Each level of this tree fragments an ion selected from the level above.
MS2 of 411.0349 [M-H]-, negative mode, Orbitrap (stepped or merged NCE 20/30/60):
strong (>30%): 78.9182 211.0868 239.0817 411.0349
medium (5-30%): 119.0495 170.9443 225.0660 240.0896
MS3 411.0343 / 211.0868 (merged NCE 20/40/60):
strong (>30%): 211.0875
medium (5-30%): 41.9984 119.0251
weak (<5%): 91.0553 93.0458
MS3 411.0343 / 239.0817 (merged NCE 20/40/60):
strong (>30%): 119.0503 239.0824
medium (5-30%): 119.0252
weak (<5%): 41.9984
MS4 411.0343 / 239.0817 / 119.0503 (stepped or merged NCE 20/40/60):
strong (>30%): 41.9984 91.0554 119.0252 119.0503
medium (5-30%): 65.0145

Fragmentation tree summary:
C20H16BrN2O3-, minus C7H5BrO2 gives C13H11N2O-
C20H16BrN2O3-, minus C6H5BrO gives C14H11N2O2-, minus C6H4N2O gives C8H7O-
Q: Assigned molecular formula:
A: C20H17BrN2O3
Q: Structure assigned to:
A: 3-[(2-bromophenoxy)methyl]-4-methoxy-N-(3-pyridinyl)benzamide
Q: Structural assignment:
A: COc1ccc(C(=O)Nc2cccnc2)cc1COc1ccccc1Br
